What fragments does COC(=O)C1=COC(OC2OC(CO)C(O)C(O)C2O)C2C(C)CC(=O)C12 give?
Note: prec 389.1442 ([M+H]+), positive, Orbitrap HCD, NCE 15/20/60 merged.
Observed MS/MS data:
{"mzs": [69.0334, 79.0542, 85.0283, 91.0542, 93.0698, 95.0491, 111.0805, 121.0648, 139.0391, 139.0754, 149.0598, 167.0705, 177.0549, 195.0654, 213.0761, 227.0918], "intensities": [20, 4, 4, 3, 12, 3, 2, 11, 4, 6, 15, 4, 16, 100, 14, 26], "ion": ["C4H5O+", "C6H7+", "C4H5O2+", "C7H7+", "C7H9+", "C6H7O+", "C7H11O+", "C8H9O+", "C7H7O3+", "C8H11O2+", "C9H9O2+", "C9H11O3+", "C10H9O3+", "C10H11O4+", "C10H13O5+", "C11H15O5+"]}
